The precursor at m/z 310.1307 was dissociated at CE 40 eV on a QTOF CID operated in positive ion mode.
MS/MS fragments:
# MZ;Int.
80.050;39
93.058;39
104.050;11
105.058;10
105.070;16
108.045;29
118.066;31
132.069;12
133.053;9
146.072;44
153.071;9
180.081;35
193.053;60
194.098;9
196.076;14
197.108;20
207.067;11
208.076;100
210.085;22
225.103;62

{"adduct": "[M+H]+", "precursor_ion": "C16H16N5O2+", "formula": "C16H15N5O2", "smiles": "Cc1ccc(Oc2ccccc2NC(=O)Cn2cnnn2)cc1"}
